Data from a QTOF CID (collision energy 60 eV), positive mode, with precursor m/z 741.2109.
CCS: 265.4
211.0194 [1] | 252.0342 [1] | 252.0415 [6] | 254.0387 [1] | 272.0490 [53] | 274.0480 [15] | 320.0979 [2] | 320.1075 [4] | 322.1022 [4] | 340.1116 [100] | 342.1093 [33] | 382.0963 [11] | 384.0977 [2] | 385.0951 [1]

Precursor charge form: [2M+Na]+
What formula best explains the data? C17H20ClF2NO3
Major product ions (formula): 272.0490 C13H9F2NNaO2+
In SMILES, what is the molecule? O=C(c1cc(Cl)c2c(c1)OCCCO2)N(CC(F)F)CC1CCC1
